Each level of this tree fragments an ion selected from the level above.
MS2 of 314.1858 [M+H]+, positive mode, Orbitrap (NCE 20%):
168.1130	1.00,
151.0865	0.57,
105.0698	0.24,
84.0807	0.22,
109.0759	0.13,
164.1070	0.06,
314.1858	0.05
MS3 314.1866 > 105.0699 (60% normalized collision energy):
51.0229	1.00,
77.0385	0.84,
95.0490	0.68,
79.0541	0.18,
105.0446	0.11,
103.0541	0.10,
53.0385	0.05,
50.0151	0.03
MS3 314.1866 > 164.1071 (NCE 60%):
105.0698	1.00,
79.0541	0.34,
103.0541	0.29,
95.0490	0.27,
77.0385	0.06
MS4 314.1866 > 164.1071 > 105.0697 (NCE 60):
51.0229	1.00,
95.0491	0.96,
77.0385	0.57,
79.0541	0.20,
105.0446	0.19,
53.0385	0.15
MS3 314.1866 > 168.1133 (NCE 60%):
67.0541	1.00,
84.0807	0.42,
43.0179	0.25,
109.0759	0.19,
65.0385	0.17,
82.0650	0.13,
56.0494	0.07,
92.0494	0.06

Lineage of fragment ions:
C18H24N3O2+ -(C10H15N3O2)-> C8H9+
C18H24N3O2+ -(C8H10N2O)-> C10H14NO+ -(C2H5NO)-> C8H9+
C18H24N3O2+ -(C10H10O)-> C8H14N3O+
FORMULA	C18H23N3O2
SMILES	Cc1nc(C2(NC(=O)CC(C)c3ccccc3)CCCC2)no1
